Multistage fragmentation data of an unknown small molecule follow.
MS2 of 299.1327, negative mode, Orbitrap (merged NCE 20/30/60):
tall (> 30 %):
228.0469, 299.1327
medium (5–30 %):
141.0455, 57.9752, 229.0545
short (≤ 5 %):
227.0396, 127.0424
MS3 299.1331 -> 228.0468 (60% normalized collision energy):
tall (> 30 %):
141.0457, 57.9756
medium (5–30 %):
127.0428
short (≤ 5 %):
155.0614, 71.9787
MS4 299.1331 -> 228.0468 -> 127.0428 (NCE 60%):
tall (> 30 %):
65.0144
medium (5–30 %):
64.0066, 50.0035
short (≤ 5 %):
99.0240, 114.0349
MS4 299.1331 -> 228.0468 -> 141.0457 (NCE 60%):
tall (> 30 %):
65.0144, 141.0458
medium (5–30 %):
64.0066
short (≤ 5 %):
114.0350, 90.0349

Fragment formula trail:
C16H19N4S- -(C5H11)-> C11H8N4S-
adduct	[M-H]-
formula	C16H20N4S
smiles	CC(C)CCSc1nnc(-c2c[nH]c3ccccc23)n1C
